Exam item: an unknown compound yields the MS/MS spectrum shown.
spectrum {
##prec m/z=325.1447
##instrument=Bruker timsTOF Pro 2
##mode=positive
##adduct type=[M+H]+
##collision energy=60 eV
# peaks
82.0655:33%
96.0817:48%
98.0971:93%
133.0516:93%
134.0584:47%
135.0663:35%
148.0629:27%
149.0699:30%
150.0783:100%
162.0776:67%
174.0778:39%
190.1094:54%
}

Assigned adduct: [M+H]+. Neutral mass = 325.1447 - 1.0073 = 324.1374 Da.
Accurate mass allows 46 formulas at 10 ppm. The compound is C13H20N6O2S (+1.8 ppm, 7 rings plus double bonds).
Top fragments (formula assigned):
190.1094 C9H12N5+, loss of C4H9NO2S
174.0778 C8H8N5+, loss of C5H13NO2S
162.0776 C7H8N5+, loss of C6H13NO2S
150.0783 C6H8N5+, loss of C7H13NO2S
135.0663 C6H7N4+, loss of C7H14N2O2S
133.0516 C6H5N4+, loss of C7H16N2O2S
98.0971 C6H12N+, loss of C7H9N5O2S
96.0817 C6H10N+, loss of C7H11N5O2S
82.0655 C5H8N+, loss of C8H13N5O2S
Confirmed: Cn1ncc2c(NCC3CCN(S(C)(=O)=O)CC3)ncnc21 (C13H20N6O2S).
